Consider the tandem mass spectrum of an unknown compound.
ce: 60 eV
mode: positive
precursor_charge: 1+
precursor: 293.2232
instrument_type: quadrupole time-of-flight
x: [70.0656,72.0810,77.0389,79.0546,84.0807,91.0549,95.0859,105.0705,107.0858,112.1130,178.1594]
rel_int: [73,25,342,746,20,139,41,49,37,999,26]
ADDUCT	[M+H]+
NEUTRAL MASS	292.2151
FORMULA	C17H28N2O2
GROUPS	amide; secondary amine; morpholine
SMILES	CC(C)C(NCC1CC2C=CC1C2)C(=O)N1CCOCC1
